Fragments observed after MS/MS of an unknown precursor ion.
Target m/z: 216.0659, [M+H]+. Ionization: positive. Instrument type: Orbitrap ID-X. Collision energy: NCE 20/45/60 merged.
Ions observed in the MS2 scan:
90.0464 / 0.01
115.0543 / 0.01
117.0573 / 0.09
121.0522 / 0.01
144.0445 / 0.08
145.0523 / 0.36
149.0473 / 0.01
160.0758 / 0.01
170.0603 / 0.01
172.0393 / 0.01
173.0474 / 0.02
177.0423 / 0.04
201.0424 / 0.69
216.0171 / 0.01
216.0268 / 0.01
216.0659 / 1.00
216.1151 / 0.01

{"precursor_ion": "C12H10NO3+", "neutral_losses": "CH3 (a methyl radical) to 201.0424", "formula": "C12H9NO3", "rdbe": "9", "smiles": "COc1c2ccoc2nc2c(O)cccc12", "name": "Robustine", "main_family": "Rutaceae"}
